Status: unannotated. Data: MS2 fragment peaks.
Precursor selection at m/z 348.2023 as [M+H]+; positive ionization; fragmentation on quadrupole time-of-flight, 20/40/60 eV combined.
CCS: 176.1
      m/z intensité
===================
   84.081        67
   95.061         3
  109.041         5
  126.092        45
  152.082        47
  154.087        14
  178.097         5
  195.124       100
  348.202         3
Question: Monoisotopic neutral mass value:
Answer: 347.1957
Question: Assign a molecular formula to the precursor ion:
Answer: C17H26N5O3+
Question: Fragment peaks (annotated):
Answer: 195.124 C9H15N4O+; 154.087 C8H12NO2+; 152.082 C7H10N3O+; 126.092 C7H12NO+; 84.081 C5H10N+
Question: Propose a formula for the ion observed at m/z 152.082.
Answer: C7H10N3O+
Question: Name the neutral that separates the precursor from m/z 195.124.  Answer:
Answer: C8H11NO2
Question: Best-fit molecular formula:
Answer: C17H25N5O3
Question: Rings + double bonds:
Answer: 8
Question: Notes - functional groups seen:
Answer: amide, methoxy, aniline nitrogen, piperazine, pyrimidine
Question: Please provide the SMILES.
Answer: COc1ccnc(N2CCN(C(=O)C(C)(NC(C)=O)C3CC3)CC2)n1
Question: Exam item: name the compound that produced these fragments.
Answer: N-{2-cyclopropyl-1-[4-(4-methoxypyrimidin-2-yl)piperazin-1-yl]-1-oxopropan-2-yl}acetamide
